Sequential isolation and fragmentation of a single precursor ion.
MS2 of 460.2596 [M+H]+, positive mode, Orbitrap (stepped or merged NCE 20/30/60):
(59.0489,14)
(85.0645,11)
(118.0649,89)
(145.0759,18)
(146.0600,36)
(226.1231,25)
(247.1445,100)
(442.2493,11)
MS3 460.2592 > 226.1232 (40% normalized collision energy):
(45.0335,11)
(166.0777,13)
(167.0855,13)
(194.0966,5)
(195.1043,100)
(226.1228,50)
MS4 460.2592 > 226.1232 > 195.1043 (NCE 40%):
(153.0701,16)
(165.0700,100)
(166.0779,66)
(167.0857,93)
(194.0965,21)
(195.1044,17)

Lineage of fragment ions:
C28H34N3O3+ -(C13H18N2O2)-> C15H16NO+ -(CH3O)-> C14H13N+
FORMULA: C28H33N3O3
SMILES: COCc1ccc(-c2ccc(N(CC(N)C(C)OC)C(=O)C3CC3c3ccccn3)cc2)cc1
